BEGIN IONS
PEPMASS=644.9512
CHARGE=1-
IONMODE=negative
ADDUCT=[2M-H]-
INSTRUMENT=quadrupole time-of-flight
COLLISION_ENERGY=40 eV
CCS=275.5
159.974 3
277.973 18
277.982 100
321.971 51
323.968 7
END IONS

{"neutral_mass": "322.9786", "precursor_ion": "C22H21Cl4N2O8S2-", "formula": "C11H11Cl2NO4S", "rdbe": "6", "smiles": "O=C(O)C1CCN(S(=O)(=O)c2cc(Cl)cc(Cl)c2)C1"}
